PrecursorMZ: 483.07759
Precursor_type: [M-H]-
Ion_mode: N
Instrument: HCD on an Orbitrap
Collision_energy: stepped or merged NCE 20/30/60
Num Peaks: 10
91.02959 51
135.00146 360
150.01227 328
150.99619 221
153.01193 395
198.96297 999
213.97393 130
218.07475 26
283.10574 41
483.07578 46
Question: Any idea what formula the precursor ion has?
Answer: C20H18F3N4O3S2-
Question: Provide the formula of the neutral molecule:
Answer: C20H19F3N4O3S2
Question: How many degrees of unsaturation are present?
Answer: 12
Question: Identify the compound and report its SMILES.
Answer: O=C(NCc1cccc(C(F)(F)F)c1)C1CCN(S(=O)(=O)c2cccc3nsnc23)CC1
